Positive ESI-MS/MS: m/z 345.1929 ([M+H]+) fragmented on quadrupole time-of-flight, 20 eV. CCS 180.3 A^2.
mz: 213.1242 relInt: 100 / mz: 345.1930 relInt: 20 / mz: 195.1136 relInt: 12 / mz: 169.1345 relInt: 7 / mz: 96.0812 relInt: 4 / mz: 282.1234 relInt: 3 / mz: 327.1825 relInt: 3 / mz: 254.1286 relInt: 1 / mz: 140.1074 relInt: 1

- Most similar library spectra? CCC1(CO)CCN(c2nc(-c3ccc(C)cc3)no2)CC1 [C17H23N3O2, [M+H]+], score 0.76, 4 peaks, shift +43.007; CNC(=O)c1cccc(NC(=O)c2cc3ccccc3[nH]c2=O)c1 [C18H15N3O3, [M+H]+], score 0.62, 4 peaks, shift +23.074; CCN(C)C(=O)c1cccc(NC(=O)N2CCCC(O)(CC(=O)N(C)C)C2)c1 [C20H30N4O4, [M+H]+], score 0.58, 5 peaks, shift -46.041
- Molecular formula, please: C18H24N4O3
- Annotate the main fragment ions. 169.1345 C9H17N2O+, 96.0812 C6H10N+
- Top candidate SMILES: C(C(=O)N(C)C)C1(O)CCCN(c2nc(-c3ccc(C)cc3)no2)C1
